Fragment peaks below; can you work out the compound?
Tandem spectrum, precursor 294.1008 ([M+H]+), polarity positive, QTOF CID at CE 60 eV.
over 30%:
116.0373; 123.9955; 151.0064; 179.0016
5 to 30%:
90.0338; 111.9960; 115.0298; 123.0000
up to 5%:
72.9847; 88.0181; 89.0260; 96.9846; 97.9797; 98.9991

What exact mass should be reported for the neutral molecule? 293.0931. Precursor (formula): C14H17ClN3O2+. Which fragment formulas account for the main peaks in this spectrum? 179.0016 C8H4ClN2O+; 151.0064 C7H4ClN2+; 116.0373 C7H4N2+; 115.0298 C7H3N2+; 90.0338 C6H4N+; 89.0260 C6H3N+; 88.0181 C6H2N+. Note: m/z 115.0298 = C7H3N2+. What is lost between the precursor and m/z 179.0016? C6H13NO. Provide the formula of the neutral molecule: C14H16ClN3O2. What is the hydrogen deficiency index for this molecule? 8. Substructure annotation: amide, pyridine, pyrazole, aryl chloride. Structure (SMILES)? CCOC1CC(NC(=O)c2cnn3cccc(Cl)c23)C1.
